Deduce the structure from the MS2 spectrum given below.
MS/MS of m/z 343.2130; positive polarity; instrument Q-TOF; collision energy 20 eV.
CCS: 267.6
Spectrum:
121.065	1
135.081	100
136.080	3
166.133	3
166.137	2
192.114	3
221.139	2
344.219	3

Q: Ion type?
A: [M+H]+
Q: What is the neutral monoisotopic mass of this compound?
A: 342.2056
Q: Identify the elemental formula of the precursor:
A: C19H27N4O2+
Q: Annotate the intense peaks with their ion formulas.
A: 135.081 C9H11O+
Q: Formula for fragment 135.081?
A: C9H11O+
Q: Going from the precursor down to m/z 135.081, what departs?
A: C10H16N4O
Q: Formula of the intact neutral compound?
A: C19H26N4O2
Q: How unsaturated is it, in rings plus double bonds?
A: 9
Q: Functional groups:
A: methoxy, urea, benzene ring, pyrrolidine, pyrazole
Q: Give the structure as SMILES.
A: COc1ccc(CNC(=O)N2CCC(Cc3cnn(C)c3)C2)cc1C
Q: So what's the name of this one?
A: N-[(4-methoxy-3-methylphenyl)methyl]-3-[(1-methyl-1H-pyrazol-4-yl)methyl]pyrrolidine-1-carboxamide
